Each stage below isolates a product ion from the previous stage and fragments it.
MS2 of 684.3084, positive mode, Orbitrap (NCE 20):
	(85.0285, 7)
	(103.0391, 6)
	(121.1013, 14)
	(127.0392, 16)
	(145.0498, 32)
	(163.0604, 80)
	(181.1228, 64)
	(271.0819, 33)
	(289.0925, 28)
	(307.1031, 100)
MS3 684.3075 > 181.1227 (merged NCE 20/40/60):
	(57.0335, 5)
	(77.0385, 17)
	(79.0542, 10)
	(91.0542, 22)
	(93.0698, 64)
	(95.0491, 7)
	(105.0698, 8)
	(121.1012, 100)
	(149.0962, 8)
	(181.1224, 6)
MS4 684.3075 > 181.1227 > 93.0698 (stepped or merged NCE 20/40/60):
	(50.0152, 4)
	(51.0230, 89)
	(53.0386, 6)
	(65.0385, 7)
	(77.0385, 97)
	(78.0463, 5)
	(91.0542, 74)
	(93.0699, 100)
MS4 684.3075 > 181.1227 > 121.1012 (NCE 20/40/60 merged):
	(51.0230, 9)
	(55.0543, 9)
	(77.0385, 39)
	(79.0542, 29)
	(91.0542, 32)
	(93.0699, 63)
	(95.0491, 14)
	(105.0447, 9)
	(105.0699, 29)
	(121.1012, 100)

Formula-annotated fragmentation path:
C29H50NO17+ -(C18H33NO15)-> C11H17O2+ -(C4H8O2)-> C7H9+
C29H50NO17+ -(C18H33NO15)-> C11H17O2+ -(C2H4O2)-> C9H13+
ADDUCT: [M+NH4]+
FORMULA: C29H46O17
CLASS: Lipids and lipid-like molecules > Saccharolipids
SMILES: C=CC(C)(CCC=C(C)C(=O)OC)OC1OC(COC(=O)CC(C)(O)CC(=O)O)C(OC2OC(CO)C(O)C(O)C2O)C(O)C1O
